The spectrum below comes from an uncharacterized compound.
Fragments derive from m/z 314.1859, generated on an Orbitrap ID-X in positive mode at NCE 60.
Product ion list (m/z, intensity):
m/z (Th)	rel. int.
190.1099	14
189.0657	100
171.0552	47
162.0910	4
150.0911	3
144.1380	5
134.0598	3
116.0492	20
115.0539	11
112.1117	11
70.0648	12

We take [M+H]+, so the intact neutral weighs 314.1859 - 1.0073 = 313.1786 Da.
Formula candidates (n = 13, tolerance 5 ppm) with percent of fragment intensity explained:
C8H21F2N9O2 0.0 ppm, 90%
C18H23N3O2 -1.3 ppm, 100%
C9H25FN7O2P -1.6 ppm, 84%
Best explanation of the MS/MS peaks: C18H23N3O2 (-1.3 ppm, RDBE 9).
So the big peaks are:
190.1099 C11H14N2O+, loss of C7H10NO
189.0657 C10H9N2O2+, loss of C8H15N
171.0552 C10H7N2O+, loss of C8H17NO
144.1380 C8H18NO+, loss of C10H6N2O
116.0492 C8H6N+, loss of C10H18N2O2
112.1117 C7H14N+, loss of C11H10N2O2
70.0648 C4H8N+, loss of C14H16N2O2
The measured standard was 4-(2-METHOXYETHYL)-1-(3-PHENYL-1H-PYRAZOLE-5-CARBONYL)PIPERIDINE (C18H23N3O2), SMILES COCCC1CCN(C(=O)c2cc(-c3ccccc3)n[nH]2)CC1.
